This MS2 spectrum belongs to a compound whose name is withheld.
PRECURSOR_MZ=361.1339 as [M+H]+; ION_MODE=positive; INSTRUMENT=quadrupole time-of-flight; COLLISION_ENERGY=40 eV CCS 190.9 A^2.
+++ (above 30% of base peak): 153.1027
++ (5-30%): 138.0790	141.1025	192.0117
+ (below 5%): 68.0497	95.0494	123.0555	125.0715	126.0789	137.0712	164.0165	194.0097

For [M+H]+ the neutral molecule weighs 361.1339 - 1.0073 = 360.1266.
Of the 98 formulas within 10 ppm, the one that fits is C17H20N4O3S (+2.8 ppm, RDBE 10).
Annotated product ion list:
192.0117 C9H6NO2S+, loss of C8H15N3O
164.0165 C8H6NOS+, loss of C9H15N3O2
153.1027 C8H13N2O+, loss of C9H8N2O2S
141.1025 C7H13N2O+, loss of C10H8N2O2S
138.0790 C7H10N2O+, loss of C10H11N2O2S
137.0712 C7H9N2O+, loss of C10H12N2O2S
123.0555 C6H7N2O+, loss of C11H14N2O2S
Solution: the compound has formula C17H20N4O3S and SMILES CCc1nn(C)c(OC)c1CNC(=O)c1nc(-c2ccco2)sc1C.
Other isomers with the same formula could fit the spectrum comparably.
